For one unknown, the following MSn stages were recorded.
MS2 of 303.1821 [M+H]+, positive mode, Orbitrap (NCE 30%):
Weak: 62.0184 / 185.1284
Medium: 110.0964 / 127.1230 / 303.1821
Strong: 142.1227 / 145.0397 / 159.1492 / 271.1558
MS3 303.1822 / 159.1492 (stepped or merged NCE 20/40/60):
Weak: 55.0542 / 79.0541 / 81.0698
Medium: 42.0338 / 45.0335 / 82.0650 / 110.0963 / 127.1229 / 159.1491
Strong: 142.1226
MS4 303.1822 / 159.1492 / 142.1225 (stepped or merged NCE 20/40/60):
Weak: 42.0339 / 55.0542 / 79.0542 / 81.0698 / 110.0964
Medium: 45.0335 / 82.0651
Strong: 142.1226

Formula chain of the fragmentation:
C16H23N4O2+, minus C8H4N2O gives C8H19N2O+, minus H3N gives C8H16NO+
{"formula": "C16H22N4O2", "smiles": "COCC1(CNC(=O)c2c[nH]c3ncccc23)CCNCC1"}
